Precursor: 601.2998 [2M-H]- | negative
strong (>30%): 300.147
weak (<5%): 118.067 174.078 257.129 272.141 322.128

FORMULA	C15H19N5O2
FRAGMENTS	300.147 C15H18N5O2-
RDBE	9
SMILES	N(C(=O)C1(O)CCCCC1)c1ccc(Cc2nnn[nH]2)cc1
NAME	1-hydroxy-N-{4-[(1H-1,2,3,4-tetrazol-5-yl)methyl]phenyl}cyclohexane-1-carboxamide
INSTRUMENT	Bruker timsTOF Pro 2
COLLISION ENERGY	stepped 20/40/60 eV
CCS	239.6
